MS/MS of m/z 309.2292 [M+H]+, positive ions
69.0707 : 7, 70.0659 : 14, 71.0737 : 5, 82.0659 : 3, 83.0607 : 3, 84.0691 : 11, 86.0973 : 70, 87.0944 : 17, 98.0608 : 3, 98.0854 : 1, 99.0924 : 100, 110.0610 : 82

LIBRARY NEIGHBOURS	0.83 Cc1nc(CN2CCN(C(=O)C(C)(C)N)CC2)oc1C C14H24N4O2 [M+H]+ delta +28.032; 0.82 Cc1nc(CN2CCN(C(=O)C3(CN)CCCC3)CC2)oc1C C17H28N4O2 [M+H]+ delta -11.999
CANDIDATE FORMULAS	C13H29FN4O3 (-1.4 ppm), C16H28N4O2 (+2.3 ppm), C15H33ClN2O2 (-3.7 ppm), C15H32O6 (+6.6 ppm), C13H32N4O2S (-8.7 ppm); 10 CHNOPSFCl formulas within 10 ppm
FORMULA	C16H28N4O2
SMILES	Cc1nc(CN2CCN(C(=O)C(N)C(C)(C)C)CC2)oc1C
INSTRUMENT	Bruker timsTOF Pro 2
COLLISION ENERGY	60 eV
CCS	171.8
